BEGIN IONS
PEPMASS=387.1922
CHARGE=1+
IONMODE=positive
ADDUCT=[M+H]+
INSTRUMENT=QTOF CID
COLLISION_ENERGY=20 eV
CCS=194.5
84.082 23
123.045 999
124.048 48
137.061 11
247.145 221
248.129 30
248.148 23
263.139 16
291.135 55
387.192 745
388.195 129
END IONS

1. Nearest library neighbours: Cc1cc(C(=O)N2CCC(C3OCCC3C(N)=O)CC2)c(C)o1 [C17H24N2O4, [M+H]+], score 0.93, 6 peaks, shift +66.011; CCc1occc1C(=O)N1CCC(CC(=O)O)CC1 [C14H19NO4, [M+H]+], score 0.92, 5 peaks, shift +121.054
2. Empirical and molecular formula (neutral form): C21H26N2O5
3. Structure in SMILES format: COc1ccccc1OCC(=O)N1CCC(NC(=O)c2cc(C)oc2C)CC1
